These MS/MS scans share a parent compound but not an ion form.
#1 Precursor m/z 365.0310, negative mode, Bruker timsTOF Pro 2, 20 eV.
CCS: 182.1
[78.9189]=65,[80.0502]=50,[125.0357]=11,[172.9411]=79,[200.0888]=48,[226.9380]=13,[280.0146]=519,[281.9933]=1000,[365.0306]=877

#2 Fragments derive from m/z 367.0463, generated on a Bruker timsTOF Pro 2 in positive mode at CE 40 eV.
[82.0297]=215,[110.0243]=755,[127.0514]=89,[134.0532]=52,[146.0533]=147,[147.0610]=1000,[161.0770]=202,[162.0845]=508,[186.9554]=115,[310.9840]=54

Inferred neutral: 366.0383 from 365.0310 as [M-H]-, 366.0390 from 367.0463 as [M+H]+
Formula	C16H16BrFN2O2
Fragments	from the [M+H]+ precursor, 186.9554 C7H5BrF+, 162.0845 C11H11F+, 161.0770 C11H10F+, 127.0514 C5H7N2O2+, 110.0243 C5H4NO2+
Smiles	Cc1cc(C(=O)NC(CC2CC2)c2cc(F)cc(Br)c2)on1
